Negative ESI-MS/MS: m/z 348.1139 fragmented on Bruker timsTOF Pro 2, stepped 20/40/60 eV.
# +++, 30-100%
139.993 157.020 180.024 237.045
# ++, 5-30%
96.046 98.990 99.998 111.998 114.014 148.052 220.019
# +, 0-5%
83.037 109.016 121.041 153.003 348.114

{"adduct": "[M-H]-", "formula": "C15H19N5O3S", "smiles": "O=C(CSc1nncn1Cc1ccco1)NC(=O)NC1CCCC1"}
